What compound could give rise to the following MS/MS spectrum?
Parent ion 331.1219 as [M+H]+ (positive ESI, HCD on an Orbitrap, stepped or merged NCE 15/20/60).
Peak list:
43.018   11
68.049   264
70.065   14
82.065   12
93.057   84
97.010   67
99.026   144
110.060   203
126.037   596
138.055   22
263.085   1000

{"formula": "C16H18N4O2S", "groups": "amide; thiophene; pyrazole", "smiles": "Cc1noc(C)c1CC(=O)NCC(c1cccs1)n1cccn1"}
